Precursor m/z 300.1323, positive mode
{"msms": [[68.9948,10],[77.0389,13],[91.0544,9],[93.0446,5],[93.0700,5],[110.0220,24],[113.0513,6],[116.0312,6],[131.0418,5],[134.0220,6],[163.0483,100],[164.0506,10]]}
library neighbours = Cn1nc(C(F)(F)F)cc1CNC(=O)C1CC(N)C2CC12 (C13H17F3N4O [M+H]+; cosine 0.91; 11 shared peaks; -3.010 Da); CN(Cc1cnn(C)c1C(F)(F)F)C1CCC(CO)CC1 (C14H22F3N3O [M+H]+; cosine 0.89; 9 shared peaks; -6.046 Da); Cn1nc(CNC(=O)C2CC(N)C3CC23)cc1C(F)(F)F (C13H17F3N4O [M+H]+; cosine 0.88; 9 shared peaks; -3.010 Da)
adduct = [M+H-NH3]+
formula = C14H19F3N4O
precursor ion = C14H17F3N3O+
fragments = 163.0483 C6H6F3N2+, 77.0389 C6H5+, 68.9948 CF3+
smiles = Cn1nc(C(F)(F)F)cc1CNC(=O)C1CC2CC(N)C2C1
instrument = Bruker timsTOF Pro 2
collision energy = 60 eV
ccs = 167.9
